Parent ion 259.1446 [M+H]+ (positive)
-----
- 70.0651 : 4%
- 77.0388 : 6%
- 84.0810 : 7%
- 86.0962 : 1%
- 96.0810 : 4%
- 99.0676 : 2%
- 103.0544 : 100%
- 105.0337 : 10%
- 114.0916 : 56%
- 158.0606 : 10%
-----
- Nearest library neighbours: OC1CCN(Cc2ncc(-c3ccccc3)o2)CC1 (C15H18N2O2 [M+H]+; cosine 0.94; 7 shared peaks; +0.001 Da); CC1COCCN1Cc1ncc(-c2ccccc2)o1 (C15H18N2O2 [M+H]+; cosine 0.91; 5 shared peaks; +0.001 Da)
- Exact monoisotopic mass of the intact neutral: 258.1368
- What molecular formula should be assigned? C15H18N2O2
- Note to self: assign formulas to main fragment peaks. 158.0606 C10H8NO+; 114.0916 C6H12NO+; 96.0810 C6H10N+; 84.0810 C5H10N+; 77.0388 C6H5+
- Characteristic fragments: 77.0388 = phenyl
- Write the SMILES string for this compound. c1nc(CN2CCOC(C)C2)oc1-c1ccccc1
- Which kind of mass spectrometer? Bruker timsTOF Pro 2
- Energy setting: 40 eV
- CCS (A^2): 163.4
